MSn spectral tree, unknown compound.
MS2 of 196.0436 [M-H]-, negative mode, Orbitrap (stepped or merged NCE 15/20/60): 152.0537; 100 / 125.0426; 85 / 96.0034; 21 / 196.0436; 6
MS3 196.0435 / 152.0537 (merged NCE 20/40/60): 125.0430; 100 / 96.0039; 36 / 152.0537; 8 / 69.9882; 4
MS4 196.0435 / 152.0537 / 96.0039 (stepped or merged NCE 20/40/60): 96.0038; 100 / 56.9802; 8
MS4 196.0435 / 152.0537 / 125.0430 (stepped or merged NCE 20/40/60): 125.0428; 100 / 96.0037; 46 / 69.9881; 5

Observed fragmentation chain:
C9H10NO2S-, minus CO2 gives C8H10NS-, minus C3H6N gives C5H4S-
C9H10NO2S-, minus CO2 gives C8H10NS-, minus CHN gives C7H9S-
FORMULA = C9H11NO2S
SMILES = O=C(O)c1scnc1C1CCCC1
NAME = 4-cyclopentyl-1,3-thiazole-5-carboxylic acid
